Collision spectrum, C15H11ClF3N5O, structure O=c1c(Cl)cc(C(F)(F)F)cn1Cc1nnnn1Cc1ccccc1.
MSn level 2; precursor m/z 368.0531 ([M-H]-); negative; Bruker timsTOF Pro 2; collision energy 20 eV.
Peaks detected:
181.021 3
195.978 100 C6H2ClF3NO-
199.013 5
217.001 9
234.989 25
